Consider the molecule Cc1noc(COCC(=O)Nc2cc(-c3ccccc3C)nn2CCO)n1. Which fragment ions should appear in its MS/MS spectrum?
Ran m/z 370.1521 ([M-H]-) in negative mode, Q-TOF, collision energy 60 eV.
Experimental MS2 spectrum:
Dominant, > 30 %: 171.083,172.088. Intermediate, 5–30 %: 184.088,186.104,198.104. Minor, ≤ 5 %: 182.073,198.066,142.066,199.087.
Ion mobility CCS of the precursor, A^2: 198.9
